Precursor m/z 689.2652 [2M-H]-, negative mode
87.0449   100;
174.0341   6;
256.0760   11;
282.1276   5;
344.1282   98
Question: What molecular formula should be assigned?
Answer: C14H23N3O5S
Question: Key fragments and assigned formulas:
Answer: 344.1282 C14H22N3O5S-, 256.0760 C10H14N3O3S-, 87.0449 C4H7O2-
Question: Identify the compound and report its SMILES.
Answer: CCn1cnc(S(=O)(=O)N2CCC(O)(C(C)(C)C(=O)O)CC2)c1
Question: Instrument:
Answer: Bruker timsTOF Pro 2
Question: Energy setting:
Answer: 60 eV
Question: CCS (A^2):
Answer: 243.8
